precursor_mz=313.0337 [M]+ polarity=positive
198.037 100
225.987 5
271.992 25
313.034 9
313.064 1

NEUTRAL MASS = 313.0344
CANDIDATE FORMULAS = C15H11N3OS2 (-0.3 ppm), C7H13ClFN7S2 (-1.3 ppm), C10H14F2NO4PS (-2.2 ppm), C11H11ClF3NO4 (+4.4 ppm); 36 CHNOPSFCl formulas within 5 ppm
FORMULA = C15H11N3OS2
FRAGMENTS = 198.037 C12H8NS+
GROUPS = aniline nitrogen, benzene ring
SMILES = S=c1[nH]nc(CN2c3ccccc3Sc3ccccc32)o1
NAME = 5-(10H-phenothiazin-10-ylmethyl)-1,3,4-oxadiazole-2(3H)-thione
INSTRUMENT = Orbitrap ID-X
COLLISION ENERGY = NCE 15%
